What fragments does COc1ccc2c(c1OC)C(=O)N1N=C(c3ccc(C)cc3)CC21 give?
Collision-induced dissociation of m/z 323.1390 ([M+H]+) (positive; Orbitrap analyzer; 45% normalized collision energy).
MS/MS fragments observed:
**+ 0-5%** 190.050 [C10H8NO3+] 105.070 [C8H9+] 323.139 [C19H19N2O3+]
**++ 5-30%** 132.081 [C9H10N+] 174.055 [C10H8NO2+] 164.071 [C9H10NO2+] 177.042 [C9H7NO3+]
**+++ 30-100%** 192.066 [C10H10NO3+]
